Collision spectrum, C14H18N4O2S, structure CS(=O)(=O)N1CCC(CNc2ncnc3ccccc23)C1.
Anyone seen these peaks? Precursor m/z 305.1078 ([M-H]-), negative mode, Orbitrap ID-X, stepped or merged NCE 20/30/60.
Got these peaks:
Dominant (30-100%): 305.1072 [C14H17N4O2S-] 227.1301 [C13H15N4-]
Intermediate (5-30%): 144.0565 [C8H6N3-] 117.0455 93.9966 [CH4NO2S-]
Minor (0-5%): 142.0408 [C8H4N3-] 78.9856 [CH3O2S-] 78.9729 [HNO2S-] 63.9620 [O2S-]
